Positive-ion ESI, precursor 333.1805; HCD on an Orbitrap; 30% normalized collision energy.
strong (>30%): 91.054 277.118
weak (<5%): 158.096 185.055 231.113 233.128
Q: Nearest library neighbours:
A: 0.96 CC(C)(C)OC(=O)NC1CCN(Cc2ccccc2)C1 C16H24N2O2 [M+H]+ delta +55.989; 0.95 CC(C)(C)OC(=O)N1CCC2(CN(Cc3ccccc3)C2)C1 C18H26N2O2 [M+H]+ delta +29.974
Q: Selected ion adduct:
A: [M+H]+
Q: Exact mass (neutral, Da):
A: 332.1736
Q: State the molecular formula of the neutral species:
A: C18H24N2O4
Q: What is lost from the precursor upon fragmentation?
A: C4H8 (butene) to 277.118
Q: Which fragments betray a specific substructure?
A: 91.054 = benzyl/tropylium
Q: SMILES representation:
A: O(C(=O)N1CC2CC1C(C(=O)O)N2Cc1ccccc1)C(C)(C)C
